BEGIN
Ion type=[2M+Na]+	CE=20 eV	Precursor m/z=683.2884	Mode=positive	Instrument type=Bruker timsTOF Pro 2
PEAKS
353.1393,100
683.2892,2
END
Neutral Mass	330.1492
Formula	C17H19FN4O2
